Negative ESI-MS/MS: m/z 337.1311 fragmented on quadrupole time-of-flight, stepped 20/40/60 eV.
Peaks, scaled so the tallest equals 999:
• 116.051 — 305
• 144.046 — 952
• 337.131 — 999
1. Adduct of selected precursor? [M-H]-
2. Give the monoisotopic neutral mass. 338.1379
3. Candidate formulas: C11H18N10OS (-0.6 ppm), C18H18N4O3 (+1.4 ppm), C18H18F4N2 (-6.6 ppm), C18H21ClF2N2 (+6.6 ppm); 56 CHNOPSFCl formulas within 10 ppm
4. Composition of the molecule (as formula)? C18H18N4O3
5. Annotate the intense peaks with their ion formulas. 144.046 C9H6NO-, 116.051 C8H6N-
6. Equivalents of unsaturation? 12
7. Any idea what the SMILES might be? Cn1nccc1C1OCCC1NC(=O)c1cc(O)nc2ccccc12
